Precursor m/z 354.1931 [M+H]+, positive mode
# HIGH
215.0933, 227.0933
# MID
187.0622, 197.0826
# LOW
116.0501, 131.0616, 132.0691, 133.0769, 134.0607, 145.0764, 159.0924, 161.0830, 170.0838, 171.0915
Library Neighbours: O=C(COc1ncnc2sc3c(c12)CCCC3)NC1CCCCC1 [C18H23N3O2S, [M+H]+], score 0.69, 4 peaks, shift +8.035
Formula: C19H23N5O2
Smiles: O=C(Nc1cc(-c2ccncc2)n[nH]1)C1CN(C(=O)C2CCCCC2)C1
Name: 1-cyclohexanecarbonyl-N-[3-(pyridin-4-yl)-1H-pyrazol-5-yl]azetidine-3-carboxamide
Instrument: Bruker timsTOF Pro 2
Collision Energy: 40 eV
Ccs: 200.1
